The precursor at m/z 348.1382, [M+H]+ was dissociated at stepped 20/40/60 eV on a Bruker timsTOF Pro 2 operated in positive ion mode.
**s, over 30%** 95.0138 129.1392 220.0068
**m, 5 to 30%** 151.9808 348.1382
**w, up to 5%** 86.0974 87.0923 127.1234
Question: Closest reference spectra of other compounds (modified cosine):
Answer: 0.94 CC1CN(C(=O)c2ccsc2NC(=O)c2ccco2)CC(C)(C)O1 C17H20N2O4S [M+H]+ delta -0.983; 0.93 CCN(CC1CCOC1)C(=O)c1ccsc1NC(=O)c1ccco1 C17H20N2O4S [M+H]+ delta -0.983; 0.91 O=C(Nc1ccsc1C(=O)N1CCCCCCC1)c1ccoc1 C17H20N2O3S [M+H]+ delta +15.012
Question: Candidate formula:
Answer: C17H21N3O3S
Question: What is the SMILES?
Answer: C(=O)(Nc1sccc1C(=O)N1CCN(CCC)CC1)c1ccco1
Question: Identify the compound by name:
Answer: N-[3-(4-propylpiperazine-1-carbonyl)thiophen-2-yl]furan-2-carboxamide
